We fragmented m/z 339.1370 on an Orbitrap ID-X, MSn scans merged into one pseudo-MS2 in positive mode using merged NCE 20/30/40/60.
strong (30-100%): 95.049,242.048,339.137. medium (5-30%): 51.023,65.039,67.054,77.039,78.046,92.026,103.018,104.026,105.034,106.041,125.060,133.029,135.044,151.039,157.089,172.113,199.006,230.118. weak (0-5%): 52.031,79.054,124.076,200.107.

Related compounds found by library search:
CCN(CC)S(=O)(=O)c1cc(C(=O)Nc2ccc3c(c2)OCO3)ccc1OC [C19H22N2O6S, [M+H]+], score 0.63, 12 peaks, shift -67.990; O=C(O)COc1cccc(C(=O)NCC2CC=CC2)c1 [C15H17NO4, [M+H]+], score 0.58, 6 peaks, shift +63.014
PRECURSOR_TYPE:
[M+H]+
Formula:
C16H22N2O4S
Precursor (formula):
C16H23N2O4S+
Best-matching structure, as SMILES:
C=C1CCN(C(=O)c2ccc(OC)c(S(=O)(=O)N(C)C)c2)CC1
